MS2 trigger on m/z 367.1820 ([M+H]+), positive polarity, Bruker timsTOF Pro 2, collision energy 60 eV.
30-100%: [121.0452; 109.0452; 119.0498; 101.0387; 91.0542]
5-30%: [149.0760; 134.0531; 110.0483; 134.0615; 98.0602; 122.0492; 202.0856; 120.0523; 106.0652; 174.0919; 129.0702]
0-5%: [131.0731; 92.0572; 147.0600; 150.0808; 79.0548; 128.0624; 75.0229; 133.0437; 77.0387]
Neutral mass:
366.1744
Molecular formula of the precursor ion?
C22H24FN2O2+
Fragment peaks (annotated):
202.0856 C12H12NO2+, 149.0760 C10H10F+, 134.0531 C9H7F+, 121.0452 C8H6F+, 109.0452 C7H6F+, 101.0387 C8H5+, 98.0602 C5H8NO+, 91.0542 C7H7+
Fragment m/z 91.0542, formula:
C7H7+
What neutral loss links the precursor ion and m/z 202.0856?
C10H12FN
Diagnostic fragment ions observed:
109.0452 = fluorobenzyl; 91.0542 = benzyl/tropylium
Composition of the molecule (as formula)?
C22H23FN2O2
Count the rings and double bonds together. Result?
12
Detected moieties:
amide; lactam; benzene ring; aryl fluoride
Give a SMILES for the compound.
O=C(NC1(c2ccc(F)cc2)CCC1)c1cccc(CN2CCCC2=O)c1
Name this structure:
N-[1-(4-fluorophenyl)cyclobutyl]-3-[(2-oxopyrrolidin-1-yl)methyl]benzamide
